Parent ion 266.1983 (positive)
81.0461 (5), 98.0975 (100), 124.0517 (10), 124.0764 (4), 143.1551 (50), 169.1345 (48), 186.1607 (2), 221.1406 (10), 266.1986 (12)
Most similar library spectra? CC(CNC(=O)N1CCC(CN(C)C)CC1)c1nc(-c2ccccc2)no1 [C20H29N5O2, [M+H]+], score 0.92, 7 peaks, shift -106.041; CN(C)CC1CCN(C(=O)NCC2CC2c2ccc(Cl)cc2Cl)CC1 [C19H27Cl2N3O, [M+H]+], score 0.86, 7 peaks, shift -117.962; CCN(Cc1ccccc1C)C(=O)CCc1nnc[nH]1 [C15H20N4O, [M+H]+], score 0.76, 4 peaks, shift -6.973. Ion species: [M+H]+. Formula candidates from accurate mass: C10H24FN5O2 (-1.4 ppm), C13H23N5O (+2.9 ppm), C12H28ClN3O (-4.0 ppm), C10H27N5OS (-9.8 ppm); 6 CHNOPSFCl formulas within 10 ppm. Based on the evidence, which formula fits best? C13H23N5O. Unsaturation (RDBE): 5. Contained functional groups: tertiary amine; urea; piperidine; pyrazole. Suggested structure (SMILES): CN(C)CC1CCN(C(=O)NCc2cc[nH]n2)CC1. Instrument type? Bruker timsTOF Pro 2. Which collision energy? 20 eV. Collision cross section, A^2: 157.1.
